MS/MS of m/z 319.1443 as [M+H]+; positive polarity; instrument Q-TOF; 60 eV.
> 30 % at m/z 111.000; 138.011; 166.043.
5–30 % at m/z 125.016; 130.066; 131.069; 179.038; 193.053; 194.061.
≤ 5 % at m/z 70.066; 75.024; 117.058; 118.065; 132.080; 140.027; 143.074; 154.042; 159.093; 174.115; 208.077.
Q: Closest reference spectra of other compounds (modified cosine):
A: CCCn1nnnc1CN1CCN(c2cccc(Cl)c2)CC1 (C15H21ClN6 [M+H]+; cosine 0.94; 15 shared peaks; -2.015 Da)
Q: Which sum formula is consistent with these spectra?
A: C15H19ClN6
Q: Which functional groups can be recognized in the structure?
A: tertiary amine; aniline nitrogen; benzene ring; piperazine; aryl chloride
Q: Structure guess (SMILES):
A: Clc1cccc(N2CCN(Cc3nnnn3C3CC3)CC2)c1
